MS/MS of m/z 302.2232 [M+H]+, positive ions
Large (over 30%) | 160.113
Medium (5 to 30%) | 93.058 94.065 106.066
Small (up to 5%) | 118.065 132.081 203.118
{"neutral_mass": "301.2154", "formula": "C18H27N3O", "precursor_ion": "C18H28N3O+", "smiles": "CN(CC1CCC1)C(=O)NC(c1ccccn1)C1CCCC1", "instrument": "Bruker timsTOF Pro 2", "collision_energy": "40 eV", "ccs": "176.4"}
